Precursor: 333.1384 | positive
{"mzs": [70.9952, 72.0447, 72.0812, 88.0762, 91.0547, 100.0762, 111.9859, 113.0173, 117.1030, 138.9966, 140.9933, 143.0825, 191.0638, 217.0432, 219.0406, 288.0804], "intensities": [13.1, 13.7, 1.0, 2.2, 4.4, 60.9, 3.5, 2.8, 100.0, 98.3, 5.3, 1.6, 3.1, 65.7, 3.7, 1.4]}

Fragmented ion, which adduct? [M+H]+
What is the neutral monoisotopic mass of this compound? 332.1307
Q: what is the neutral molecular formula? C16H20N4O2S
Do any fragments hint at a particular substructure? 91.0547 = benzyl/tropylium
Sum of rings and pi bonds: 9
Write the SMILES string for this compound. CN(C)C(=O)CCNC(=O)Nc1nc(Cc2ccccc2)cs1
Instrument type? Bruker timsTOF Pro 2
Which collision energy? 20/40/60 eV combined
Collision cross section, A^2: 179.9
